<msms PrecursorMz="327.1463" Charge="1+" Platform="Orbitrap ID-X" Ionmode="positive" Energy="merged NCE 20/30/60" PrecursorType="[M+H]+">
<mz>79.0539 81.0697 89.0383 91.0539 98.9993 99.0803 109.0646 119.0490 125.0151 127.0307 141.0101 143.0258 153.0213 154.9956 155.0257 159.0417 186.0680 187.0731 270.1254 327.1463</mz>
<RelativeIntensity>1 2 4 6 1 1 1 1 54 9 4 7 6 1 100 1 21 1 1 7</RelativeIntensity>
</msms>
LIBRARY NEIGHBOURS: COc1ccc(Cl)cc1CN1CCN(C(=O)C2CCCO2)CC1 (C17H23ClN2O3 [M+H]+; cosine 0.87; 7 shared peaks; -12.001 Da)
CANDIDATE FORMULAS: C14H19FN4O4 (0.0 ppm), C10H18N10OS (+1.4 ppm), C14H25ClF2N2S (-1.5 ppm), C16H23ClN2O3 (-2.1 ppm), C11H20F2N4O5 (-3.5 ppm); 21 CHNOPSFCl formulas within 5 ppm
FORMULA: C16H23ClN2O3
FRAGMENTS: 186.0680 C9H13ClNO+, 155.0257 C8H8ClO+, 143.0258 C7H8ClO+, 127.0307 C7H8Cl+, 125.0151 C7H6Cl+
DIAGNOSTIC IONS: 125.0151 = chlorobenzyl; 91.0539 = benzyl/tropylium
RDBE: 6
SMILES: COc1ccc(Cl)cc1CN(C)C(=O)NC1CCCOCC1
